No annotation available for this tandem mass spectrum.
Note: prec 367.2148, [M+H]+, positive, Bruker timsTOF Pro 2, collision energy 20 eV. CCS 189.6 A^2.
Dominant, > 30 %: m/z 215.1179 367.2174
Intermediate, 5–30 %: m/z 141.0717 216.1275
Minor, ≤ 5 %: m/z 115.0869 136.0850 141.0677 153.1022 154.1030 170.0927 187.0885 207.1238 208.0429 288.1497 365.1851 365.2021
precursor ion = C21H27N4O2+
fragments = 216.1275 C13H16N2O+, 215.1179 C13H15N2O+, 153.1022 C8H13N2O+
formula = C21H26N4O2
groups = tertiary amine, nitrile, benzene ring, pyridine, pyrrolidine
smiles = CN(C)Cc1cc(OC2CCN(CCOc3ccccc3C#N)C2)ccn1
